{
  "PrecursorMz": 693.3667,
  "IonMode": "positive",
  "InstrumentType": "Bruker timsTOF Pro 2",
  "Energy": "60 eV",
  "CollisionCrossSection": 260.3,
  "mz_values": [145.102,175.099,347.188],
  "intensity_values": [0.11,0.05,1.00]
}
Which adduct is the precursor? [2M+H]+. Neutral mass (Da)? 346.1794. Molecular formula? C21H22N4O. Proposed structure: Cc1nc(-c2cccc(NC(=O)C3(c4ccccc4)CCCC3)c2)n[nH]1. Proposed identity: N-[3-(5-methyl-1H-1,2,4-triazol-3-yl)phenyl]-1-phenylcyclopentane-1-carboxamide.
